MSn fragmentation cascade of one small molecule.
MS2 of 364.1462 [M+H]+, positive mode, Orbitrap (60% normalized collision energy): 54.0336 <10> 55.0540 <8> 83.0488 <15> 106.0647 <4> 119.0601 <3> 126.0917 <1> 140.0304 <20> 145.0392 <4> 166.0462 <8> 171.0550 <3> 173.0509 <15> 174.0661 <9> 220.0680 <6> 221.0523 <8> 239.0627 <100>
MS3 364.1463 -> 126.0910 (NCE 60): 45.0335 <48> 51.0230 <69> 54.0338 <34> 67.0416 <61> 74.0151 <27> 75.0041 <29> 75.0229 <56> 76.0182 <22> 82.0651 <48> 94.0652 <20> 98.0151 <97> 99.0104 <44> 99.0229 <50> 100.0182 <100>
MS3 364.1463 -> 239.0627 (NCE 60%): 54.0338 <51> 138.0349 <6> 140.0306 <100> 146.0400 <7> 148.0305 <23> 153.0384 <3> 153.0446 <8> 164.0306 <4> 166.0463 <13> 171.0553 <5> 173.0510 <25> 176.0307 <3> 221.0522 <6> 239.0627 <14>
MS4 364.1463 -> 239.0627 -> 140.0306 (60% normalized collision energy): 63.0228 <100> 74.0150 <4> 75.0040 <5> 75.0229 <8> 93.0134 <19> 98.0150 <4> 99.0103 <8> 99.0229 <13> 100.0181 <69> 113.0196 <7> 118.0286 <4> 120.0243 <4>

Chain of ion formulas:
C18H20F2N3O3+ -(C11H8F2N2O2)-> C7H12NO+
1. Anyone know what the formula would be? C18H19F2N3O3
2. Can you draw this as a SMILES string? Cc1cn(-c2c(F)cccc2F)nc1C(=O)N1CCOCC12CCOC2
